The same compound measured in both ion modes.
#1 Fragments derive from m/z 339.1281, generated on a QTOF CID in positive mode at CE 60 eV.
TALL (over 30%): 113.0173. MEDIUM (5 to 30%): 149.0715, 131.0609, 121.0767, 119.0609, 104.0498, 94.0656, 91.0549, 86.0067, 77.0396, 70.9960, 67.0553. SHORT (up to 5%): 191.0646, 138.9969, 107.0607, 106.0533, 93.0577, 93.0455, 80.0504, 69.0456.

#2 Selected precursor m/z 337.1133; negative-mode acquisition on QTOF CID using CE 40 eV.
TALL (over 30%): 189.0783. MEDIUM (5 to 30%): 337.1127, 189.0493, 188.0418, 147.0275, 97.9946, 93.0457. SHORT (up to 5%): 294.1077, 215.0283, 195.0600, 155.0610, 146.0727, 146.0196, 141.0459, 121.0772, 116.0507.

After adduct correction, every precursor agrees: 338.1208 from 339.1281 as [M+H]+, 338.1206 from 337.1133 as [M-H]-.
Q: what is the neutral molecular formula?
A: C18H18N4OS
Q: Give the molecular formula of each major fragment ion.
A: from the [M+H]+ precursor, 131.0609 C8H7N2+, 121.0767 C7H9N2+, 113.0173 C4H5N2S+, 104.0498 C7H6N+, 91.0549 C7H7+
Q: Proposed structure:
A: CC(C)c1ncncc1C(=O)Nc1nc(Cc2ccccc2)cs1
